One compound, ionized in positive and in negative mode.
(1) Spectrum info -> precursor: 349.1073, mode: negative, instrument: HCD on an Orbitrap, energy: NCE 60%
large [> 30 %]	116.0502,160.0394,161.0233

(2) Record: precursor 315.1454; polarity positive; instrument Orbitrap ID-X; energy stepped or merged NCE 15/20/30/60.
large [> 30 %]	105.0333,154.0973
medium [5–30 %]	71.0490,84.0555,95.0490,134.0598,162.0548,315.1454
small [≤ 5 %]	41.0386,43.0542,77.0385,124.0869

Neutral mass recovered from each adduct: 314.1379 from 349.1073 as [M+Cl]-; 314.1381 from 315.1454 as [M+H]+.
{"formula": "C16H18N4O3", "fragments": "from the [M+H]+ precursor, 162.0548 C9H8NO2+, 154.0973 C7H12N3O+, 134.0598 C8H8NO+, 105.0333 C7H5O+, 71.0490 C4H7O+", "smiles": "c1cccc(C(=O)NCC(=O)Nc2cnn(C3CCOC3)c2)c1"}
